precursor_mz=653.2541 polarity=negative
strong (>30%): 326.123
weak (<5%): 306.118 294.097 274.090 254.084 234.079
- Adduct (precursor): [2M-H]-
- Assigned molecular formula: C14H16F3N5O
- Resolved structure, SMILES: COC1CC(c2ncn[nH]2)N(Cc2ccc(C(F)(F)F)cn2)C1
- Instrument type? Bruker timsTOF Pro 2
- CE: 40 eV
- CCS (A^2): 239.2
